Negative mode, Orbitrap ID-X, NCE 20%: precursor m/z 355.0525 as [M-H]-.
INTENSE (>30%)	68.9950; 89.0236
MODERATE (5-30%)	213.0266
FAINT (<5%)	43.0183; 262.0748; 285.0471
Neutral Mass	356.0596
Formula	C13H10F6N2O3
Fragments	285.0471 C10H7F6N2O-, 43.0183 C2H3O-
Smiles	CCOC(=O)N1C(=O)c2ccccc2NC1(C(F)(F)F)C(F)(F)F
